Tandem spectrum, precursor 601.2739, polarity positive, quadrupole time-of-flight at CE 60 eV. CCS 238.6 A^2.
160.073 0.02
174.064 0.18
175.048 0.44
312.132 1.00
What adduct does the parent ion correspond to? [2M+Na]+. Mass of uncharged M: 289.1426. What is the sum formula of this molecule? C15H19N3O3. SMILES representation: O=C(NC1C2CCC(C2)C1C(=O)O)c1cc2n(n1)CCC2. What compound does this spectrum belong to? rac-(1R,2S,3R,4S)-3-{4H,5H,6H-pyrrolo[1,2-b]pyrazole-2-amido}bicyclo[2.2.1]heptane-2-carboxylic acid.
